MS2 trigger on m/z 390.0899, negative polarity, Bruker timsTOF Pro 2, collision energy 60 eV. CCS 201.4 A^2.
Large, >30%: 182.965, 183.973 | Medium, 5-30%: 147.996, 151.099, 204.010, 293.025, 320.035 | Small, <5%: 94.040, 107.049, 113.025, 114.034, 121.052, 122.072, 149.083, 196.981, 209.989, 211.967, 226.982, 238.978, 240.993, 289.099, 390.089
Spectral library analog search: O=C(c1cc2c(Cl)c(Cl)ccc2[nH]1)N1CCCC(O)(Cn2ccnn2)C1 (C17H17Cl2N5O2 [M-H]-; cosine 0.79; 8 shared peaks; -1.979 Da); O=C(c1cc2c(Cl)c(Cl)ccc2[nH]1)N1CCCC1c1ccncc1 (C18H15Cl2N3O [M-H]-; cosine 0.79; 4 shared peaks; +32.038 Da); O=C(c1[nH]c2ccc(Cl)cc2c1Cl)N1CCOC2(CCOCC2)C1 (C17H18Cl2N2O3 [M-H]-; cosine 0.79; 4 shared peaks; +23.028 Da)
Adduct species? [M-H]-
Possible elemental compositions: C12H16F2N7O4P (+0.6 ppm), C18H19Cl2N5O (+1.3 ppm), C22H10FN7 (-2.5 ppm), C12H20ClF2N3O7 (+3.6 ppm); 158 CHNOPSFCl formulas within 10 ppm
From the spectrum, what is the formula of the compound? C18H19Cl2N5O
Fragment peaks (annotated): 183.973 C8H4Cl2N-, 182.965 C8H3Cl2N-, 147.996 C8H3ClN-
Identify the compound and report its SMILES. CCn1cnnc1C1CCN(C(=O)c2cc3c(Cl)c(Cl)ccc3[nH]2)CC1
